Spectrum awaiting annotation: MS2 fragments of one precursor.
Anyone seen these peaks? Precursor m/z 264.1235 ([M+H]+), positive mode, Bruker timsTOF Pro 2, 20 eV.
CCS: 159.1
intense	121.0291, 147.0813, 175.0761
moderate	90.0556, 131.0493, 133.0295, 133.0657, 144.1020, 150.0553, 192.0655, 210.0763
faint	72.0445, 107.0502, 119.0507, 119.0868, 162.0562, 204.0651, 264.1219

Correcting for [M+H]+, the parent compound comes out at 264.1235 - 1.0073 = 263.1162 Da.
Accurate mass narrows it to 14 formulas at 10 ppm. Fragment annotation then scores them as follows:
C14H17NO4 +1.8 ppm, 100%
C9H18ClN5O2 +5.0 ppm, 57%
C8H18N5O3P +5.7 ppm, 64%
C7H14FN7O3 +7.6 ppm, 71%
The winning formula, C14H17NO4, shows a +1.8 ppm deviation and RDBE 7.
Interpretation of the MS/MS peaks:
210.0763 C10H12NO4+, loss of C4H6
192.0655 C10H10NO3+, loss of C4H8O
175.0761 C11H11O2+, loss of C3H7NO2
150.0553 C8H8NO2+, loss of C6H10O2
147.0813 C10H11O+, loss of C4H7NO3
121.0291 C7H5O2+, loss of C7H13NO2
90.0556 C3H8NO2+, loss of C11H10O2
Substructures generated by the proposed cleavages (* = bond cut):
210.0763 *Oc1ccccc1C(=O)NCCC(=O)O
192.0655 *c1ccccc1C(=O)NCCC(=O)O
175.0761 *C(=O)c1ccccc1OCC1CC1
147.0813 *c1ccccc1OCC1CC1
In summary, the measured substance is O=C(O)CCNC(=O)c1ccccc1OCC1CC1, of composition C14H17NO4.
